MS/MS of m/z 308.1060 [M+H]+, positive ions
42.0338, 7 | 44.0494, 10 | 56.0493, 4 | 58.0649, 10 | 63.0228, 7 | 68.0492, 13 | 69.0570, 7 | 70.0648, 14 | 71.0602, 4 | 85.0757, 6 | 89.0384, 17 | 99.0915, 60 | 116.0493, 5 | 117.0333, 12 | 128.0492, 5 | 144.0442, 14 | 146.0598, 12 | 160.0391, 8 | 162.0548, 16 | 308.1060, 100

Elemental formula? C14H17N3O3S. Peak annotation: 146.0598 C9H8NO+; 144.0442 C9H6NO+; 99.0915 C5H11N2+; 70.0648 C4H8N+; 69.0570 C4H7N+; 68.0492 C4H6N+; 58.0649 C3H8N+; 44.0494 C2H6N+. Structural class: Organoheterocyclic compounds > Isoquinolines and derivatives > Isoquinolones and derivatives. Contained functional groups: secondary amine; sulfonamide; benzene ring; pyridine. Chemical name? Hydroxyfasudil. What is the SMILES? N1(S(=O)(=O)c2cccc3c(=O)[nH]ccc23)CCCNCC1. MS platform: Orbitrap ID-X, MSn scans merged into one pseudo-MS2. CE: merged NCE 20/40/45/60.
